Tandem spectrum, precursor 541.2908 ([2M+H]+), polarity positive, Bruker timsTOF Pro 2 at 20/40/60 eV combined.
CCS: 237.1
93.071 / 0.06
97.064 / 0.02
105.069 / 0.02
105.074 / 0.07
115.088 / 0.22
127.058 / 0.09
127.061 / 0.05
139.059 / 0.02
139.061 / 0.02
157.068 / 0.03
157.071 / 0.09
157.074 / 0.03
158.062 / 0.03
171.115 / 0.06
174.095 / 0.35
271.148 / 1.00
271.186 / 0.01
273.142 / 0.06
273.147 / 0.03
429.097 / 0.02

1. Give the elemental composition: C13H22N2O2S
2. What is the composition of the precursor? C26H45N4O4S2+
3. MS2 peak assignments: 174.095 C8H16NOS+, 171.115 C8H15N2O2+, 127.058 C7H11S+, 115.088 C5H11N2O+, 105.074 C5H13S+, 93.071 C7H9+
4. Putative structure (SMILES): O=C(NCC1CC1)NC1CCOC2(CCSC2)C1
5. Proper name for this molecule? 3-(cyclopropylmethyl)-1-{6-oxa-2-thiaspiro[4.5]decan-9-yl}urea
